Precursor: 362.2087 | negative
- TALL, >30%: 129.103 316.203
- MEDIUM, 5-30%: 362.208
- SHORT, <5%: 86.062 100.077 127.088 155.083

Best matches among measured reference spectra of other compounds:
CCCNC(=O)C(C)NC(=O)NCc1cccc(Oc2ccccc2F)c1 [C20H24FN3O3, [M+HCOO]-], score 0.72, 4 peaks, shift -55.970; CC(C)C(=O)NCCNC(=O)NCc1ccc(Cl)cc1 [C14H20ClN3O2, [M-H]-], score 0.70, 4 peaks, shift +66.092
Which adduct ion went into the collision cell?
[M+HCOO]-
Give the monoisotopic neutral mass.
317.2103
Formula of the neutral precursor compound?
C18H27N3O2
Precursor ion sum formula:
C19H28N3O4-
Main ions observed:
316.203 C18H26N3O2-; 129.103 C6H13N2O-
Structural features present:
amide, urea, benzene ring
Annotation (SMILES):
CC(C)C(=O)NCCNC(=O)NC(c1ccccc1)C1CCC1
MS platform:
Bruker timsTOF Pro 2
Collision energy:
stepped 20/40/60 eV
CCS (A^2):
193.8
